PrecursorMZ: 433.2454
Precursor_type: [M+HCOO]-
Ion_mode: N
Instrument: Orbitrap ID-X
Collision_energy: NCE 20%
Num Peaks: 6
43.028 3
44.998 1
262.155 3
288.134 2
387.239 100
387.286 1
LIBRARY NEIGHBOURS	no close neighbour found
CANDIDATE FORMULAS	C21H32N4O3 (-0.6 ppm), C18H36ClF3N2O (+1.0 ppm), C19H37N2O4P (-4.9 ppm); 18 CHNOPSFCl formulas within 5 ppm
FORMULA	C21H32N4O3
RDBE	8
SMILES	CC(C)(C)C(=O)Nc1ccc(C(=O)NCCNC(=O)NC2CCCCC2)cc1
